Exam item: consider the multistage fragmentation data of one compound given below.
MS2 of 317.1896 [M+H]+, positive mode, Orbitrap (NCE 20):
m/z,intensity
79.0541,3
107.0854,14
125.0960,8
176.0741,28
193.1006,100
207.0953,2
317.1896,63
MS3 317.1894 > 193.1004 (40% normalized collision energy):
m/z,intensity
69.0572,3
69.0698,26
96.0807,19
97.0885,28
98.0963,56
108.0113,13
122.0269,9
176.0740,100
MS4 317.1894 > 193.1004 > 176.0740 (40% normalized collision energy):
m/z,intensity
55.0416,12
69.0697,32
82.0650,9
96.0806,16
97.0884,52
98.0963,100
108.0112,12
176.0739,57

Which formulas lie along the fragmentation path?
C15H29N2O3S+ -(C8H12O)-> C7H17N2O2S+ -(H3N)-> C7H14NO2S+
From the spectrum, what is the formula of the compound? C15H28N2O3S. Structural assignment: CS(=O)(=O)N1CCC(CNC(=O)CCC2CCCC2)CC1.
